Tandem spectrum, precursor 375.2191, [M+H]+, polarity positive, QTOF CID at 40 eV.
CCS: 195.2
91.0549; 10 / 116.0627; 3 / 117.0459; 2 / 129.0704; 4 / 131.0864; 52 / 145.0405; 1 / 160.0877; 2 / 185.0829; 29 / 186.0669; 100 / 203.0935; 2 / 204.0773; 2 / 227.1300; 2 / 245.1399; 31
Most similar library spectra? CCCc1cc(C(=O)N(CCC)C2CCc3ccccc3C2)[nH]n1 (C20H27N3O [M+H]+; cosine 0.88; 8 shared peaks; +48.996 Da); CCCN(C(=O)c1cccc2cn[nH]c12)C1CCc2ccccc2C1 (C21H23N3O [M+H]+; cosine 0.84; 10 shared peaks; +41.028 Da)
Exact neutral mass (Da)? 374.2107
Formulas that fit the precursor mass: C23H26N4O (+3.1 ppm), C20H36ClO2P (-6.2 ppm), C20H32F2O2S (+7.3 ppm); 50 CHNOPSFCl formulas within 10 ppm
Write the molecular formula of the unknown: C23H26N4O
Major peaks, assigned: 245.1399 C13H17N4O+, 186.0669 C10H8N3O+, 185.0829 C10H9N4+, 131.0864 C10H11+, 129.0704 C10H9+, 91.0549 C7H7+
Product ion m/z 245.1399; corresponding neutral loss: C10H10
Putative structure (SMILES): CCCN(C(=O)c1nc(C)n(-c2ccccc2)n1)C1CCc2ccccc2C1
